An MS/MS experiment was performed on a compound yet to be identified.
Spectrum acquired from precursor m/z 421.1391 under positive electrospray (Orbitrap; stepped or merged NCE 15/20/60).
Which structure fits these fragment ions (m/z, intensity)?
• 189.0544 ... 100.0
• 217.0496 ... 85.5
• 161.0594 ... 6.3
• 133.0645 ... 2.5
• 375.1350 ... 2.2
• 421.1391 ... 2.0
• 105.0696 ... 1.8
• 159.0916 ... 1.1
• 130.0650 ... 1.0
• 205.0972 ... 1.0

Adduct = [M+H]+
Formula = C23H20N2O6
Smiles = Cc1c(CC(=O)NC(Cc2c[nH]c3ccccc23)C(=O)O)c(=O)oc2cc(O)ccc12
Name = EiM07-20340
